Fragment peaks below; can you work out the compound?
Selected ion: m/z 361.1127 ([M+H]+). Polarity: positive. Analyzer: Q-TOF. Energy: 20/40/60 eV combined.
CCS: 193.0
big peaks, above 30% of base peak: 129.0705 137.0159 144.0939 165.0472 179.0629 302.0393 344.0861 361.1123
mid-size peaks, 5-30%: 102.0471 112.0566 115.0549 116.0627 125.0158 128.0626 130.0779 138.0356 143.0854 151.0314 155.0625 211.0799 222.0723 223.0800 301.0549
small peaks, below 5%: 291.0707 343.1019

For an [M+H]+ ion, the uncharged species has mass 361.1127 - 1.0073 = 360.1054 Da.
formula_candidates=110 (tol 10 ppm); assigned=C19H18ClFN2O2; error=+3.7 ppm; rdbe=11
MS2 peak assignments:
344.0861 C19H16ClFNO2+, loss of ammonia (H3N)
302.0393 C16H10ClFNO2+, loss of C3H9N
151.0314 C9H8Cl+, loss of C10H11FN2O2
144.0939 C11H12+, loss of C8H7ClFN2O2
143.0854 C11H11+, loss of C8H8ClFN2O2
130.0779 C10H10+, loss of C9H9ClFN2O2
125.0158 C7H6Cl+, loss of C12H13FN2O2; chlorobenzyl
Substructures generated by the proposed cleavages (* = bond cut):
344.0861 *C(=O)c1cc(NC(=O)C2(c3cccc(Cl)c3)CC(C)C2)ccc1F
144.0939 *c1cccc(C2(*)CC(C)C2)c1
143.0854 *c1cccc(C2(*)CC(C)C2)c1
The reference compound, CC1CC(C(=O)Nc2ccc(F)c(C(N)=O)c2)(c2cccc(Cl)c2)C1, has the formula C19H18ClFN2O2.
